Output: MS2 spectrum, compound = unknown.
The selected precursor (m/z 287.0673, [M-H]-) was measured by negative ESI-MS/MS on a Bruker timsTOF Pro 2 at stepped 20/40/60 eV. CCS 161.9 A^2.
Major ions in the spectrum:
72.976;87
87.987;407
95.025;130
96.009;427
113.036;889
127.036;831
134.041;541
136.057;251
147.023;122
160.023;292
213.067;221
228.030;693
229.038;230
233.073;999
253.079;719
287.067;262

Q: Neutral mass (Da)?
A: 288.0744
Q: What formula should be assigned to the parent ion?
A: C12H13F2N2O2S-
Q: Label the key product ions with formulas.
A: 229.038 C10H9F2NOS-, 228.030 C10H8F2NOS-, 147.023 C4H7N2O2S-, 136.057 C8H7FN-, 134.041 C8H5FN-, 127.036 C7H5F2-, 87.987 C2H2NOS-, 72.976 C2HOS-
Q: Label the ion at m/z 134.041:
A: C8H5FN-
Q: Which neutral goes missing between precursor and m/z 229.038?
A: C2H4NO
Q: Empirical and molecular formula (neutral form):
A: C12H14F2N2O2S
Q: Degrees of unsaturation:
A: 6
Q: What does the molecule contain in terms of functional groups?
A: amide; thioether; benzene ring; aryl fluoride
Q: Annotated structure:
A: NC(=O)CSCC(=O)NCCc1cccc(F)c1F
Q: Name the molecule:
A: 2-[(carbamoylmethyl)sulfanyl]-N-[2-(2,3-difluorophenyl)ethyl]acetamide
